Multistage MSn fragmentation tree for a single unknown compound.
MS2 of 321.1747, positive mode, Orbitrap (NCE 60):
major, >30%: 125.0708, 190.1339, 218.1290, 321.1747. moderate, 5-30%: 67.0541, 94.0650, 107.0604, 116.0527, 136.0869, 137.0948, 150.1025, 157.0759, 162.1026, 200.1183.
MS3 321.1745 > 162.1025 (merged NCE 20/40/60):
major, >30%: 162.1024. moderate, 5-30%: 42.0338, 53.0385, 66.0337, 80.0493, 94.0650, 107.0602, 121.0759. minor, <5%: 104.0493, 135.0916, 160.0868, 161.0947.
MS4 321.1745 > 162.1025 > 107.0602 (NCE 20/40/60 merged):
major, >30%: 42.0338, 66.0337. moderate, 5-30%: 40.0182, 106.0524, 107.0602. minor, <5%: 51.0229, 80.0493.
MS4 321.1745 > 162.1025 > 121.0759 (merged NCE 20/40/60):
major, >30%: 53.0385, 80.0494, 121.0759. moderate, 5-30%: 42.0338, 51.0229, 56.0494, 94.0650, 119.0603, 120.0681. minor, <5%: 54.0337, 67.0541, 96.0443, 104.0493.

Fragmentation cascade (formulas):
C16H25N4OS+ -(C7H13NOS)-> C9H12N3+ -(C3H5N)-> C6H7N2+
C16H25N4OS+ -(C7H13NOS)-> C9H12N3+ -(C2H3N)-> C7H9N2+
Adduct	[M+H]+
Formula	C16H24N4OS
Smiles	C1CN(C(=O)C2CCCN(c3cc(C)nc(C)n3)C2)CCS1
